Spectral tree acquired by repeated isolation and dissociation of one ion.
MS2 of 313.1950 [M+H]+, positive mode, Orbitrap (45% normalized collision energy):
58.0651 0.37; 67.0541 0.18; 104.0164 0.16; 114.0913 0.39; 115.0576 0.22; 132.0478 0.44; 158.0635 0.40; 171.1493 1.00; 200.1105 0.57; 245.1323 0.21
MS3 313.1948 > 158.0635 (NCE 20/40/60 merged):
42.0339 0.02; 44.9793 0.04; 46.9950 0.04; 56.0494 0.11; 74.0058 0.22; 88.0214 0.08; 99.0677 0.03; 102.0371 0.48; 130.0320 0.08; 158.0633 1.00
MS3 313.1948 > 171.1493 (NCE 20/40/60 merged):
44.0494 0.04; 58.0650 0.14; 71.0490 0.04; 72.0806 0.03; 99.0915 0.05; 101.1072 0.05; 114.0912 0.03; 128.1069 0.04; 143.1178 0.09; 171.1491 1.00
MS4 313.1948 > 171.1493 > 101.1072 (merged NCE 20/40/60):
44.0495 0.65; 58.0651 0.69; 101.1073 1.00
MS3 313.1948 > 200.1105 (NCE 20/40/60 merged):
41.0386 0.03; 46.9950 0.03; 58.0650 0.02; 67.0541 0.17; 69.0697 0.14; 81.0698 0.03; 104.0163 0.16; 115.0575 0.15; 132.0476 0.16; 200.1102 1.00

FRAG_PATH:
C16H29N2O2S+ -(C9H17NO)-> C7H12NOS+
C16H29N2O2S+ -(C7H10OS)-> C9H19N2O+ -(C4H6O)-> C5H13N2+
C16H29N2O2S+ -(C6H11NO)-> C10H18NOS+
1. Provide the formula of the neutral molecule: C16H28N2O2S
2. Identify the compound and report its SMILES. O=C(CSC1CCCC1)N1CCCN(C2CCOC2)CC1
